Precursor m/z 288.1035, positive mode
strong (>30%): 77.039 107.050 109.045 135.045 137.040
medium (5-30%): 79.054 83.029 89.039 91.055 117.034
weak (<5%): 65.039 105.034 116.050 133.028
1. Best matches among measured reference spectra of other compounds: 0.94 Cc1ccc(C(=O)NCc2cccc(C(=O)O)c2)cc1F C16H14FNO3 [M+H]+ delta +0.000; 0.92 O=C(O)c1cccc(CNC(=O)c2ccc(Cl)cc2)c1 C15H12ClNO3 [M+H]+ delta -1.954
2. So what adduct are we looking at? [M+H]+
3. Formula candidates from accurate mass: C9H14FN7OS (-0.8 ppm), C16H14FNO3 (+1.6 ppm), C11H14F5NO2 (+6.1 ppm); 35 CHNOPSFCl formulas within 10 ppm
4. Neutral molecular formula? C16H14FNO3
5. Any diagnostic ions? 109.045 = fluorobenzyl; 77.039 = phenyl
6. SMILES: Cc1ccc(F)c(C(=O)NCc2cccc(C(=O)O)c2)c1
7. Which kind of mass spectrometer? Bruker timsTOF Pro 2
8. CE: 60 eV
9. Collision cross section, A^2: 167.6
